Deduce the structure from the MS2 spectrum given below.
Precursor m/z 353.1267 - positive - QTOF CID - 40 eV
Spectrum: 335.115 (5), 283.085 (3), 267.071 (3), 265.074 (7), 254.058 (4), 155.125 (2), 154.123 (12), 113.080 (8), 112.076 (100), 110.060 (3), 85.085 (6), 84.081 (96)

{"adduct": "[M+H]+", "neutral_mass": "352.1190", "precursor_ion": "C17H22ClN2O4+", "fragments": "154.123 C9H16NO+; 112.076 C6H10NO+; 84.081 C5H10N+", "diagnostic_ions": "84.081 = tetrahydropyridinium (piperidine type)", "formula": "C17H21ClN2O4", "rdbe": "8", "groups": "carboxylic acid; amide; benzene ring; piperidine; aryl chloride", "smiles": "CCCC(=O)N1CCCC(C(=O)Nc2ccc(Cl)c(C(=O)O)c2)C1"}
